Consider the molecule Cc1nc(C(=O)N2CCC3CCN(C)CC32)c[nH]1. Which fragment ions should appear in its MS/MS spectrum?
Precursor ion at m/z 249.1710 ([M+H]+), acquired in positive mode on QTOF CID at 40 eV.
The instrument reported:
mz | 109.0405 | 141.1396 | 124.1127 | 96.0818 | 110.0975 | 231.1615 | 81.0456 | 94.0667 | 82.0669 | 98.0980 | 204.1135 | 162.1027
Int. | 100 | 47 | 40 | 38 | 24 | 17 | 12 | 5 | 5 | 4 | 3 | 3
ion | C5H5N2O+ | C8H17N2+ | C8H14N+ | C6H10N+ | C7H12N+ | C13H19N4+ | C4H5N2+ | C6H8N+ | C5H8N+ | C6H12N+ | C11H14N3O+ | C9H12N3+
CCS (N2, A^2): 157.4
